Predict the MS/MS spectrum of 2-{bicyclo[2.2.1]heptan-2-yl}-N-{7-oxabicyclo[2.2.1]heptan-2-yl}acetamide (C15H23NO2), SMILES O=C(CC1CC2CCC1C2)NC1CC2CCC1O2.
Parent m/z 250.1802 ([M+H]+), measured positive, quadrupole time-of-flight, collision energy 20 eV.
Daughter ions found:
S, over 30%: 114.092	250.181
M, 5 to 30%: 109.102	137.097
W, up to 5%: 96.081	97.065
CCS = 161.3
